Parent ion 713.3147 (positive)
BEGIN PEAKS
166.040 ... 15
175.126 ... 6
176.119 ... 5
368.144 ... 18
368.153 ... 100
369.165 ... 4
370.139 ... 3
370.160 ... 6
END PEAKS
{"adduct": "[2M+Na]+", "formula": "C17H23N5OS", "groups": "amide; tertiary amine; pyridine; piperidine", "smiles": "CCCc1nnc(NC(=O)C2CCCCN2Cc2cccnc2)s1", "instrument": "Bruker timsTOF Pro 2", "collision_energy": "20/40/60 eV combined"}
